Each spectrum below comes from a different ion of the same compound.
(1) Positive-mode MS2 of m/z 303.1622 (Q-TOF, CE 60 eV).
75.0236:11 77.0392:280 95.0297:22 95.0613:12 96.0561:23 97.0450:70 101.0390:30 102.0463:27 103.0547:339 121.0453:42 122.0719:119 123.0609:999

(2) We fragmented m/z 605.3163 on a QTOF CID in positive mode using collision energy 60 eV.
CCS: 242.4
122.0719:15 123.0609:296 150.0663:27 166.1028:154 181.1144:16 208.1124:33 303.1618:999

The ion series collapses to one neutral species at 302.1549 from 303.1622 as [M+H]+, 302.1545 from 605.3163 as [2M+H]+.
{"formula": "C16H19FN4O", "fragments": "from the [M+H]+ precursor, 123.0609 C8H8F+; 121.0453 C8H6F+; 103.0547 C8H7+; 97.0450 C6H6F+", "smiles": "Cc1ccc(F)cc1CN(C)C(=O)C1CCc2nncn2C1"}
